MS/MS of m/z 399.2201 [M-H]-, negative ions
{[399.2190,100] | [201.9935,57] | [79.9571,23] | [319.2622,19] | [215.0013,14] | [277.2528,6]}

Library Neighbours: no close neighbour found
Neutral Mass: 400.2283
Candidate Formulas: C21H36O5S (-2.4 ppm), C25H28N4O (+2.7 ppm), C14H36N6O3S2 (-4.1 ppm), C20H34FN2O3P (-4.3 ppm), C12H30F2N10OS (-4.8 ppm); 34 CHNOPSFCl formulas within 5 ppm
Formula: C21H36O5S
Fragments: 319.2622 C21H35O2-, 277.2528 C19H33O-, 215.0013 C8H7O5S-, 201.9935 C7H6O5S-, 79.9571 O3S-
Class: Organic acids and derivatives > Organic sulfuric acids and derivatives > Arylsulfates
Smiles: CC(C)CCCCCCCCCCCCc1cc(O)cc(OS(=O)(=O)O)c1
Name: Panosialin wA
Main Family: Streptomycetaceae
Instrument: Orbitrap ID-X
Collision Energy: NCE 20/60 merged
